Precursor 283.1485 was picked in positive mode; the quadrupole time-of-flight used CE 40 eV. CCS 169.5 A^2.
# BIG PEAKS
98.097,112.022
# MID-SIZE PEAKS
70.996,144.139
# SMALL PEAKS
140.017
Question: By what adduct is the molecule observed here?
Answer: [M+H]+
Question: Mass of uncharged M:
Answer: 282.1402
Question: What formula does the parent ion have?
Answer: C14H23N2O2S+
Question: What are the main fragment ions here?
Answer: 144.139 C8H18NO+, 112.022 C5H6NS+, 98.097 C6H12N+
Question: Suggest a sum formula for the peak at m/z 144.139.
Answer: C8H18NO+
Question: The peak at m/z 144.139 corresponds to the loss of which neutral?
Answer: C6H5NOS
Question: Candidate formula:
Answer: C14H22N2O2S
Question: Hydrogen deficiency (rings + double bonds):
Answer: 5
Question: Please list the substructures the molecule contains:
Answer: amide, piperidine, thiazole
Question: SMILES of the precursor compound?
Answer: CCOCC1CCN(C(=O)Cc2csc(C)n2)CC1
